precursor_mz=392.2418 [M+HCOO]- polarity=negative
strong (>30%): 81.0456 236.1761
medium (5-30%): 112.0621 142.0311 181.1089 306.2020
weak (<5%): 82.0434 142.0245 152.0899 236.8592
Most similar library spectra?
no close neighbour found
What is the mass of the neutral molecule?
347.2434
Formula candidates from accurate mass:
C17H29N7O (+0.7 ppm), C17H37N3S2 (+2.0 ppm), C15H34N5O2P (-4.1 ppm), C16H33N3O5 (+4.5 ppm), C21H33NO3 (-7.0 ppm); 14 CHNOPSFCl formulas within 10 ppm
Give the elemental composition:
C17H29N7O
Major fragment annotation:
236.1761 C13H22N3O-, 112.0621 C3H6N5-, 81.0456 C4H5N2-
SMILES:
CC(NC(=O)NC1CCN(CC2CCCC2)C1)c1nnnn1C1CC1
MS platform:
Bruker timsTOF Pro 2
CE:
40 eV
CCS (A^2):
201.4
